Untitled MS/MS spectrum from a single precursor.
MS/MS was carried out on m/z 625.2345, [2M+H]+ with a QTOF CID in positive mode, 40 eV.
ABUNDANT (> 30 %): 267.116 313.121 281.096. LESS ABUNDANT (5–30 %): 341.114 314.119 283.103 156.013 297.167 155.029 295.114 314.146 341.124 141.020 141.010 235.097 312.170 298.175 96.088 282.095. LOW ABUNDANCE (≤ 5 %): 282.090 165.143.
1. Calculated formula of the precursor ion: C28H41N4O8S2+
2. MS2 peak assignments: 313.121 C14H21N2O4S+; 267.116 C13H19N2O2S+; 141.010 C5H5N2OS+
3. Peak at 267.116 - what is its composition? C13H19N2O2S+
4. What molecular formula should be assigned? C14H20N2O4S
5. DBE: 6
6. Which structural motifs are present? carboxylic acid, amide, methoxy, thiazole
7. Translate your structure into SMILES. COCc1ncsc1C(=O)NC1(C(=O)O)CCCCCC1
